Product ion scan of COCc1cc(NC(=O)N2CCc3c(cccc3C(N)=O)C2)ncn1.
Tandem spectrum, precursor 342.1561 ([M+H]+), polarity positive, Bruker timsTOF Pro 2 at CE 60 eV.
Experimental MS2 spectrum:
MZ=115.0544|INT=100[C9H7+] MZ=117.0701|INT=81[C9H9+] MZ=107.0243|INT=62[C5H3N2O+] MZ=91.0545|INT=24[C7H7+] MZ=117.0572|INT=15[C8H7N+] MZ=79.0289|INT=15[C4H3N2+] MZ=166.0612|INT=14[C7H8N3O2+] MZ=143.0494|INT=11[C10H7O+] MZ=130.0655|INT=11[C9H8N+] MZ=134.0349|INT=9[C6H4N3O+] MZ=160.0759|INT=7[C10H10NO+] MZ=132.0810|INT=6[C9H10N+] MZ=131.0726|INT=6[C9H9N+] MZ=142.0656|INT=6[C10H8N+] MZ=103.0544|INT=6[C8H7+] MZ=146.0601|INT=3[C9H8NO+] MZ=135.0430|INT=2 MZ=139.0504|INT=2 MZ=158.0601|INT=2[C10H8NO+] MZ=140.0488|INT=2[C10H6N+]
Collision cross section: 188.1
